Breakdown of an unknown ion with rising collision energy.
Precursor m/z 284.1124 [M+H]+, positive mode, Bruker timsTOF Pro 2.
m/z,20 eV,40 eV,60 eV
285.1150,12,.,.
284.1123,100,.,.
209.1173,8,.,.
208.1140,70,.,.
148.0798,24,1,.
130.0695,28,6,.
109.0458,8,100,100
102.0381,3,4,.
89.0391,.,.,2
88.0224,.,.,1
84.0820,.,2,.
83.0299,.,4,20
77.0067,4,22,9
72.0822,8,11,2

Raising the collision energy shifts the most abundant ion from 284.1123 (C14H19FNO2S+) to 109.0458 (C7H6F+).
Q: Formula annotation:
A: C14H18FNO2S
Q: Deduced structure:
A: S1(=O)CCN(C(=O)Cc2cccc(F)c2)CC1(C)C
